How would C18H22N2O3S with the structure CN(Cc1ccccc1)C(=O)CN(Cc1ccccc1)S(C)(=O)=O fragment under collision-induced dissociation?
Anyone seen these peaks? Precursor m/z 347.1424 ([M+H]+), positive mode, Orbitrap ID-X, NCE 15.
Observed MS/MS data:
strong (>30%): 91.054 [C7H7+] 181.101
medium (5-30%): 167.048 [C4H11N2O3S+] 347.142 [C18H23N2O3S+]
weak (<5%): 71.060
